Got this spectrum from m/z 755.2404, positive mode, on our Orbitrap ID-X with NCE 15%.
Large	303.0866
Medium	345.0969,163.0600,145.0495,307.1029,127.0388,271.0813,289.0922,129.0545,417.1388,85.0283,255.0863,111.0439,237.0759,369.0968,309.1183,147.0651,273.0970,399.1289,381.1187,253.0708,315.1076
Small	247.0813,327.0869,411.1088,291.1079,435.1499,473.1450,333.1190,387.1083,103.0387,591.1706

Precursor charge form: [M+H]+. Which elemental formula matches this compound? C34H42O19. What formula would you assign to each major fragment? 345.0969 C18H17O7+, 303.0866 C16H15O6+, 163.0600 C6H11O5+. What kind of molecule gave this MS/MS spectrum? Flavonoid glycosides. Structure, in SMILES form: COc1cc(C2CC(=O)c3c(O)cc(OC4OC(COC(=O)CC(C)(O)CC(=O)O)C(O)C(O)C4OC4OC(C)C(O)C(O)C4O)cc3O2)ccc1O.
